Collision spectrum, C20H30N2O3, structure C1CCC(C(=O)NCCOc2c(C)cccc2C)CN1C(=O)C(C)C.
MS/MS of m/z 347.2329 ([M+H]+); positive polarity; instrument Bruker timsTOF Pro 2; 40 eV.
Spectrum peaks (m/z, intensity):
84.0811: 739 <C5H10N+>; 112.0762: 1000 <C6H10NO+>; 138.0920: 231 <C8H12NO+>; 154.1233: 159 <C9H16NO+>; 155.1193: 146 <C8H15N2O+>; 166.1235: 131 <C10H16NO+>; 248.1652: 114 <C15H22NO2+>; 277.1921: 270 <C16H25N2O2+>
